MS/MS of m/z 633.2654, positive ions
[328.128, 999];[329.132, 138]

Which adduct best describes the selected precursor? [2M+Na]+. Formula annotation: C15H19N3O4. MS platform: Bruker timsTOF Pro 2. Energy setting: 20/40/60 eV combined. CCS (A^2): 245.6.
